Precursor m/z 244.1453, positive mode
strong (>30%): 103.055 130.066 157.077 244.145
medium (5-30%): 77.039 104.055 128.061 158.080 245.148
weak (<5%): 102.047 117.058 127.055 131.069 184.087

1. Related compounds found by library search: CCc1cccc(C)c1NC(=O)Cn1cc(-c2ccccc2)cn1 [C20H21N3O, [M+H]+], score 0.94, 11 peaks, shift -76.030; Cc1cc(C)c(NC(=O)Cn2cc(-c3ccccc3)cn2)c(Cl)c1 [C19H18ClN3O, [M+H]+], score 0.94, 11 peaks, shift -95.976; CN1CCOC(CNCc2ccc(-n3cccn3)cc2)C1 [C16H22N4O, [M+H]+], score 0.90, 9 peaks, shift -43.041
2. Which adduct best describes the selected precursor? [M+H]+
3. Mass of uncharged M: 243.1372
4. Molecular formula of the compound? C14H17N3O
5. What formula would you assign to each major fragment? 184.087 C11H10N3+, 157.077 C10H9N2+, 77.039 C6H5+
6. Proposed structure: CCCNC(=O)Cn1cc(-c2ccccc2)cn1
7. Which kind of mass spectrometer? Bruker timsTOF Pro 2
8. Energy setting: stepped 20/40/60 eV
9. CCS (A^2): 161.2
